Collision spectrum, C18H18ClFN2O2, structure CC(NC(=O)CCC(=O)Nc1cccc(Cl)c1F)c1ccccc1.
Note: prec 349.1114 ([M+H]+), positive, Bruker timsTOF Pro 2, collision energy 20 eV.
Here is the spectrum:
30-100%: m/z 100.040 [C4H6NO2+] 105.070 [C8H9+] 204.102 [C12H14NO2+]
5-30%: m/z 228.022 [C10H8ClFNO2+]
